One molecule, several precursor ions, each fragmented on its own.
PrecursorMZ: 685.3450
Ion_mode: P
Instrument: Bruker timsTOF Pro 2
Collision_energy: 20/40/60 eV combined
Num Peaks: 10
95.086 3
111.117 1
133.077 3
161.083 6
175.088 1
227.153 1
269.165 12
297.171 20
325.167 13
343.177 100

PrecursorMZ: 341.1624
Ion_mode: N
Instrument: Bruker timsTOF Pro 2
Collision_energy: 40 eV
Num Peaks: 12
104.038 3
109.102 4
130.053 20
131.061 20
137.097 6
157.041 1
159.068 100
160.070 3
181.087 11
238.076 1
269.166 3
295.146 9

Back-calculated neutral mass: 342.1689 from 685.3450 as [2M+H]+, 342.1697 from 341.1624 as [M-H]-.
Q: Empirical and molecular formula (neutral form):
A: C18H22N4O3
Q: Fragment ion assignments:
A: from the [M-H]- precursor, 181.087 C10H13O3-, 159.068 C8H7N4-, 137.097 C9H13O-, 109.102 C8H13-
Q: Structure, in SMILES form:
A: O=C(CC1(C(=O)O)CCCCCC1)Nc1cccc(-n2ccnn2)c1
Q: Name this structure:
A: 1-({[3-(1H-1,2,3-triazol-1-yl)phenyl]carbamoyl}methyl)cycloheptane-1-carboxylic acid
